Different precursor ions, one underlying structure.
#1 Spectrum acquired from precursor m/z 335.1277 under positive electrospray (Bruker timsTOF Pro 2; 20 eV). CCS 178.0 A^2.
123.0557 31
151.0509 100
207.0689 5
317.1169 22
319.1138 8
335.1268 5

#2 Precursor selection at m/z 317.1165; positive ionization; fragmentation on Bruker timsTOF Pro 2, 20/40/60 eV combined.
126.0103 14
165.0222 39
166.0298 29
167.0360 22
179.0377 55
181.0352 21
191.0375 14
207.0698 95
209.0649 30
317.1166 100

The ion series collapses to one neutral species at 334.1204 from 335.1277 as [M+H]+, 334.1198 from 317.1165 as [M+H-H2O]+.
What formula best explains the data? C16H19ClN4O2
Determine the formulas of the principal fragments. from the [M+H]+ precursor, 317.1169 C16H18ClN4O+, 207.0689 C11H12ClN2+, 151.0509 C7H7N2O2+, 123.0557 C6H7N2O+
Name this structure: N-[5-chloro-2-(propylamino)phenyl]-2-(3-methyl-6-oxo-1,6-dihydropyridazin-1-yl)acetamide
What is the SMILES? c1(NCCC)ccc(Cl)cc1NC(=O)Cn1nc(C)ccc1=O
